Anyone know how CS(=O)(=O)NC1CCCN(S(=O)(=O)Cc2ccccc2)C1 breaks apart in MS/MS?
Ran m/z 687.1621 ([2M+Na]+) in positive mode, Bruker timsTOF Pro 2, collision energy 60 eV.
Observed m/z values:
91.055: 13 C7H7+, 121.074: 4 C5H10N2Na+, 174.128: 5, 355.076: 100 C13H20N2NaO4S2+
Ion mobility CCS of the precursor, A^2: 240.6
